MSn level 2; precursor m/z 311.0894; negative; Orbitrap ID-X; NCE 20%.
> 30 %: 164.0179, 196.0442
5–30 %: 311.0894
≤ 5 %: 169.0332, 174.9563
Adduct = [M-H]-
Neutral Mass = 312.0966
Candidate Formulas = C14H20N2O2S2 (+0.2 ppm), C11H16ClF3N4O (+0.7 ppm), C16H15F3O3 (-2.1 ppm); 27 CHNOPSFCl formulas within 5 ppm
Formula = C14H20N2O2S2
Fragments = 196.0442 C9H10NO2S-, 169.0332 C8H9O2S-, 164.0179 C8H6NOS-
Smiles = CCCCNC(=S)Nc1sc2c(c1C(=O)OC)CCC2
